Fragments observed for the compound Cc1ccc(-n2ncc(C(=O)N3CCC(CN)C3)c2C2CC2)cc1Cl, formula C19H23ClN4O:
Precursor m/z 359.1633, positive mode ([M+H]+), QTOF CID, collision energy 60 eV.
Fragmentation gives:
5-30%:
181.0776 168.0811 169.0869 230.0612 154.0666 231.0691 216.0457 229.0536 180.0762 243.0327 125.0162 204.0582 179.0689
above 30% of base peak:
195.0929 196.1001
Collision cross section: 189.8
